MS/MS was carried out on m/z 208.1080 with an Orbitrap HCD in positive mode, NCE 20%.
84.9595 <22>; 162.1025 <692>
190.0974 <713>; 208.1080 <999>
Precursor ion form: [M+H]+. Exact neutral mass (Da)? 207.1008. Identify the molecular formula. C10H13N3O2. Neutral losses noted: H2O (water) to 190.0974; CH2O2 (formic acid (or H2O + CO)) to 162.1025. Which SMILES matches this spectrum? O=C(O)C1CCCN(c2ncccn2)C1. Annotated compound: 1-(pyrimidin-2-yl)piperidine-3-carboxylic acid.
